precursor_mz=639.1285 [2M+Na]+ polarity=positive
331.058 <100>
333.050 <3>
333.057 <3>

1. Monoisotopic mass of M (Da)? 308.0694
2. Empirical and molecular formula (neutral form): C13H15F3O3S
3. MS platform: Bruker timsTOF Pro 2
4. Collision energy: 20 eV
5. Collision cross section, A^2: 241.6
